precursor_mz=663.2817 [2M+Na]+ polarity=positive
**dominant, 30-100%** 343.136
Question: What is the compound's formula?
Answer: C13H19F3N4O2
Question: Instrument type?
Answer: Bruker timsTOF Pro 2
Question: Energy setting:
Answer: 20 eV
Question: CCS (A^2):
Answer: 233.8
